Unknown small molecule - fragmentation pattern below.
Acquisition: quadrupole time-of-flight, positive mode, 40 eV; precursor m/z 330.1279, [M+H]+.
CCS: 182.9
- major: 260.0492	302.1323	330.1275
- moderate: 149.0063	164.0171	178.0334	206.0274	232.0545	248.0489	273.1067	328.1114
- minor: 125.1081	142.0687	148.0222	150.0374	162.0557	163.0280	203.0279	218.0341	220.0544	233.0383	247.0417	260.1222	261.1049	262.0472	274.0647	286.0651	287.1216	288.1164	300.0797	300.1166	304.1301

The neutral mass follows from [M+H]+ as 330.1279 - 1.0073 = 329.1206 Da.
Searched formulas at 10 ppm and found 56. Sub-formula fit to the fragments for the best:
C9H21ClFN7OS +1.6 ppm, 93%
C11H18F3N3O5 +2.3 ppm, 93%
C17H19N3O2S +2.5 ppm, 96%
C14H17F2N3O4 +5.8 ppm, 94%
C10H16FN9OS +7.2 ppm, 95%
Fragment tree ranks C17H19N3O2S first (+2.5 ppm, RDBE 10).
With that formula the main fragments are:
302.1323 C16H20N3OS+, loss of carbon monoxide (CO)
273.1067 C15H17N2OS+, loss of C2H3NO
260.0492 C12H10N3O2S+, loss of C5H10
248.0489 C11H10N3O2S+, loss of C6H10
232.0545 C11H10N3OS+, loss of C6H10O
The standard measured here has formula C17H19N3O2S and structure CC1CCN(c2nc(-c3ccc4c(c3)NC(=O)CO4)cs2)CC1.
